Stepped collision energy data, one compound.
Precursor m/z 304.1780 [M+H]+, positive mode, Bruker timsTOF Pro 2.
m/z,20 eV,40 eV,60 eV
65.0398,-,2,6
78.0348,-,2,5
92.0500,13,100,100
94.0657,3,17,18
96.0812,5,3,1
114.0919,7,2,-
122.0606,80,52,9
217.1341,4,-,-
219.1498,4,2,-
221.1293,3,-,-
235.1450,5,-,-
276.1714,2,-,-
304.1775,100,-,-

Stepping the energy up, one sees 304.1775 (C15H22N5O2+) lose its lead to 92.0500 (C6H6N+).
1. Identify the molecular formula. C15H21N5O2
2. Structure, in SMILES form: COc1ncccc1CN1CCCC(O)(Cn2ccnn2)C1
